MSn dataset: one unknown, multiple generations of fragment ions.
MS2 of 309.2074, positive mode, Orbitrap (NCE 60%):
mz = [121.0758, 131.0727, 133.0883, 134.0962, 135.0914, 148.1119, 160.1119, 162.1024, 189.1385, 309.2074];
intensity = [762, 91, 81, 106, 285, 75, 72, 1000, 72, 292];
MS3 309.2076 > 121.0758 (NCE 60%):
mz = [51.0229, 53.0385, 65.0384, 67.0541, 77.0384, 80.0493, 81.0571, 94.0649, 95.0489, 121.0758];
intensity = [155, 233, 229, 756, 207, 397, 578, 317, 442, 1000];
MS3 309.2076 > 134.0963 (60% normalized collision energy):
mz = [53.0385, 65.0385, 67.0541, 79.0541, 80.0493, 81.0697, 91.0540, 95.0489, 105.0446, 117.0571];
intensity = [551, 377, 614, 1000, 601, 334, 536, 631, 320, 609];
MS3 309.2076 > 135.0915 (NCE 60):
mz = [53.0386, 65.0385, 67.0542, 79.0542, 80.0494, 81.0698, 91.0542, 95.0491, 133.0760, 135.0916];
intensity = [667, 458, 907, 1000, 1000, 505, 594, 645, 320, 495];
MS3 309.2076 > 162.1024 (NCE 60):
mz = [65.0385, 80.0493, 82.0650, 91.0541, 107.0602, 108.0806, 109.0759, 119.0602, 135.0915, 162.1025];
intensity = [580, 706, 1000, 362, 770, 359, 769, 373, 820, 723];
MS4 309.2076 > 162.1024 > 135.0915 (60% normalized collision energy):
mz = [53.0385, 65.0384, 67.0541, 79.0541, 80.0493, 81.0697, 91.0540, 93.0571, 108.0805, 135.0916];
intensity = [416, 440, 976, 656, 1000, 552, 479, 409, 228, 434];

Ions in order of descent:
C19H25N4+ -(C12H16N2)-> C7H9N2+
C19H25N4+ -(C10H13N3)-> C9H12N+
C19H25N4+ -(C10H13N)-> C9H12N3+ -(CHN)-> C8H11N2+
Adduct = [M+H]+
Formula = C19H24N4
Smiles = Cc1cccc(N2CCN(c3ncnc4c3CCC4)CC2)c1C
Name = 1-{5H,6H,7H-cyclopenta[d]pyrimidin-4-yl}-4-(2,3-dimethylphenyl)piperazine
